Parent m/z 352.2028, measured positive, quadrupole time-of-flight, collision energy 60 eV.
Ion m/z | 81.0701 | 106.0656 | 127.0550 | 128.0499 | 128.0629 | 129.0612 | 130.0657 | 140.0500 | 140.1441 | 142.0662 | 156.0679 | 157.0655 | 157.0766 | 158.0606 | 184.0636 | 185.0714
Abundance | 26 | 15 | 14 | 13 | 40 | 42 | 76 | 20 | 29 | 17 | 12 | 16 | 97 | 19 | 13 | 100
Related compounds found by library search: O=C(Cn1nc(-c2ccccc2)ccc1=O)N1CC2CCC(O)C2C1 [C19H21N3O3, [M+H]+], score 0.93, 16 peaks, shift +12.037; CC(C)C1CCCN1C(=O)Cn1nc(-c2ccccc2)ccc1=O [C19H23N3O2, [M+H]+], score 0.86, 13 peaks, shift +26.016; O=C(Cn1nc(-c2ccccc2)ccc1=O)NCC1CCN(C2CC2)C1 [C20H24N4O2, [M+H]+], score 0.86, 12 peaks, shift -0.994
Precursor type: [M+H]+
Deduce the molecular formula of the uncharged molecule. C21H25N3O2
Assigned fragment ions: 185.0714 C11H9N2O+; 184.0636 C11H8N2O+; 157.0766 C10H9N2+; 156.0679 C10H8N2+; 140.1441 C9H18N+; 106.0656 C7H8N+; 81.0701 C6H9+
Deduced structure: O=C(Cn1nc(-c2ccccc2)ccc1=O)N1CCCC2(CCCC2)C1
Record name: 2-(2-{7-azaspiro[4.5]decan-7-yl}-2-oxoethyl)-6-phenyl-2,3-dihydropyridazin-3-one
